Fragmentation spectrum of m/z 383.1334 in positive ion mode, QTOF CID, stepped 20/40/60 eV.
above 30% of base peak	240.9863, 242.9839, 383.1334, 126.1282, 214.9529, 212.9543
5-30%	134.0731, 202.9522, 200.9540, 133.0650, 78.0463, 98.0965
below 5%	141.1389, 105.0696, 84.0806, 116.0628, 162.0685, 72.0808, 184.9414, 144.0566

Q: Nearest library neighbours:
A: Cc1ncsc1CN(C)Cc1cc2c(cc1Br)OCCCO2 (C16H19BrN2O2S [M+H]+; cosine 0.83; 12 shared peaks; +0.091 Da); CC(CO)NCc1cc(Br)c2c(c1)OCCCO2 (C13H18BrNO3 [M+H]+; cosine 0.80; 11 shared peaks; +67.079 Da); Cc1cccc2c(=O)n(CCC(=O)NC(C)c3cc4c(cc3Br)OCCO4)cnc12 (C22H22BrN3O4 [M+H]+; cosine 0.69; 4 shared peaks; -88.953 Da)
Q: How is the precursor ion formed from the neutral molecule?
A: [M+H]+
Q: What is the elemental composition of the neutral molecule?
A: C18H27BrN2O2
Q: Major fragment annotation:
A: 240.9863 C10H10BrO2+; 212.9543 C8H6BrO2+; 126.1282 C8H16N+
Q: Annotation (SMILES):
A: CCCN1CCC(NCc2cc(Br)c3c(c2)OCCCO3)CC1
Q: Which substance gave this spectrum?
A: N-[(9-bromo-3,4-dihydro-2H-1,5-benzodioxepin-7-yl)methyl]-1-propylpiperidin-4-amine
